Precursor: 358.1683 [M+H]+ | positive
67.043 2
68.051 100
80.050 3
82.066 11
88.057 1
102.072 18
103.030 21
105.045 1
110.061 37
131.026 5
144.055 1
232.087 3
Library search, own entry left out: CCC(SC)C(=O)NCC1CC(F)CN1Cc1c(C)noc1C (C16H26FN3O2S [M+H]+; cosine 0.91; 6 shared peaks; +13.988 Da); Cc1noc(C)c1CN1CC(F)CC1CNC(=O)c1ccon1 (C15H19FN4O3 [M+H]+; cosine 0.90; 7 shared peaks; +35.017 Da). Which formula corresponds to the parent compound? C18H20FN5O2. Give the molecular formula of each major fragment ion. 102.072 C5H9FN+, 82.066 C5H8N+, 68.051 C4H6N+. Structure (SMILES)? Cc1noc(C)c1CN1CC(F)CC1CNC(=O)c1ccc(C#N)cn1. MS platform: Bruker timsTOF Pro 2. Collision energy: 60 eV. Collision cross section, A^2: 185.3.
